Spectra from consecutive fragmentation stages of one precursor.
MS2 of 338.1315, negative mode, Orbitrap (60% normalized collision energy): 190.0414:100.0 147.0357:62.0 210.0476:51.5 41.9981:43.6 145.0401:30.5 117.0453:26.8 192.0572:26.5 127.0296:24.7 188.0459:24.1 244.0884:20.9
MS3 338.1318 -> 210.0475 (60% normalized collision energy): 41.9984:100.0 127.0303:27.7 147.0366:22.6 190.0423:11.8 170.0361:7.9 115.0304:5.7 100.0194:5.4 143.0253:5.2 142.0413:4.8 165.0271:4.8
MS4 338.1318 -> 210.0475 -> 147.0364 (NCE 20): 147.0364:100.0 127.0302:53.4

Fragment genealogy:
C16H18F2N3O3- -(C4H13FO3)-> C12H5FN3- -(C4HN)-> C8H4FN2-
adduct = [M-H]-
formula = C16H19F2N3O3
smiles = O=C(NC1(CCO)CCOCC1)c1cccc2[nH]c(C(F)F)nc12
name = 2-(difluoromethyl)-N-[4-(2-hydroxyethyl)oxan-4-yl]-1H-1,3-benzodiazole-4-carboxamide
